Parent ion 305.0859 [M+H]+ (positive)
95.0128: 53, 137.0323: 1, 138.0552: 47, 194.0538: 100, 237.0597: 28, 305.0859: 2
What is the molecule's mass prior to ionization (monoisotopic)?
304.0783
Formulas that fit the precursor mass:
C11H11F3N4O3 (+1.0 ppm), C10H18F2O6S (-1.9 ppm), C14H13FN4OS (-2.6 ppm); 29 CHNOPSFCl formulas within 5 ppm
From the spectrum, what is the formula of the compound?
C11H11F3N4O3
Write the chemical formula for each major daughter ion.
237.0597 C7H8F3N4O2+; 194.0538 C6H7F3N3O+; 138.0552 C7H8NO2+; 95.0128 C5H3O2+
Annotation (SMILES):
Cn1c(C(F)(F)F)nn(CCNC(=O)c2ccco2)c1=O
MS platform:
Orbitrap ID-X
Which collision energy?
30% (normalized)
